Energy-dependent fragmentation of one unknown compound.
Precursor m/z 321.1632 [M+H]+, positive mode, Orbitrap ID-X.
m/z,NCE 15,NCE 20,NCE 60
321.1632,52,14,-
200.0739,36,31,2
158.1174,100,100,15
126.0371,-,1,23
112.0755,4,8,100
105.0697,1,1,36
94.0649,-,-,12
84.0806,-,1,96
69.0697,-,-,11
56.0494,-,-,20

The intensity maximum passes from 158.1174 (C8H16NO2+) at low energy to 112.0755 (C6H10NO+) at high energy.
Fragments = 200.0739 C9H14NO2S+, 158.1174 C8H16NO2+, 126.0371 C6H8NS+, 112.0755 C6H10NO+, 105.0697 C8H9+, 94.0649 C6H8N+, 84.0806 C5H10N+, 69.0697 C5H9+
Formula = C17H24N2O2S
Smiles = CCOC(=O)C1CCN(C(=S)NCCc2ccccc2)CC1
